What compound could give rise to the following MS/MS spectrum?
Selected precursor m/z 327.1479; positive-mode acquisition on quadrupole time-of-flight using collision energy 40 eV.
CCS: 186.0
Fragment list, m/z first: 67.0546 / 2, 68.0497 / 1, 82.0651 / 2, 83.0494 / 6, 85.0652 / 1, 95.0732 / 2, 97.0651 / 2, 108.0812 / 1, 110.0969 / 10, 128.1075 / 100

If [M+H]+ is correct, the neutral compound is 327.1479 - 1.0073 = 326.1406 Da.
Even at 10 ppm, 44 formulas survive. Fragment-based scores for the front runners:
C15H15FN8 +0.8 ppm, 100%
C16H23ClN2O3 +2.8 ppm, 100%
C22H18N2O -4.0 ppm, 100%
Explained-intensity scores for C16H23ClN2O3 and C15H15FN8 are indistinguishable; the molecular formula is C16H23ClN2O3 (+2.8 ppm, RDBE 6).
Interpretation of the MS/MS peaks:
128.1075 C7H14NO+, loss of C9H10ClNO2
110.0969 C7H12N+, loss of C9H12ClNO3
83.0494 C5H7O+, loss of C11H17ClN2O2
Possible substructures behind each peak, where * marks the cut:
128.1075 *CN1CCC(CO)CC1
110.0969 *CC1CCN(C*)CC1
Assigned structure COc1cc(Cl)c(C)cc1NC(=O)CN1CCC(CO)CC1; molecular formula C16H23ClN2O3.
